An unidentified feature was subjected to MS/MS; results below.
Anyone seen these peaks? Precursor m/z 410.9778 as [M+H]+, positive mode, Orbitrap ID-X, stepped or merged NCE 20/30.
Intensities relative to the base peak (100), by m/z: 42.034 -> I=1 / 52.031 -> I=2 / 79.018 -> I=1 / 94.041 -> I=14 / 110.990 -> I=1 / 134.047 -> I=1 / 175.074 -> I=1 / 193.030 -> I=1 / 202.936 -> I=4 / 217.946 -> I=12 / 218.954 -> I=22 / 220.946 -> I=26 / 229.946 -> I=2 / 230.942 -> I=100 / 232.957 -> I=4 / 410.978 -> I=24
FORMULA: C14H11IN4OS
SMILES: CC(=O)c1nnc(-c2cccs2)n1Nc1ccc(I)cc1
